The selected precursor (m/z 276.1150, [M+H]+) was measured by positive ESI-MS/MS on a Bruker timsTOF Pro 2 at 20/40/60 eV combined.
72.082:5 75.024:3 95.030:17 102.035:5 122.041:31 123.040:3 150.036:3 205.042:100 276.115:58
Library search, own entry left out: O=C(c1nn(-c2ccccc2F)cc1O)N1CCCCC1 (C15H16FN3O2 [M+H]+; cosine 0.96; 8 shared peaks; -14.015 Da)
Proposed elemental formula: C14H14FN3O2
Which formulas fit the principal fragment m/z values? 205.042 C10H6FN2O2+; 95.030 C6H4F+; 72.082 C4H10N+
Translate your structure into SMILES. c1ccc(-n2cc(O)c(C(=O)N3CCCC3)n2)c(F)c1
What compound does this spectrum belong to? 1-(2-fluorophenyl)-3-(pyrrolidine-1-carbonyl)-1H-pyrazol-4-ol
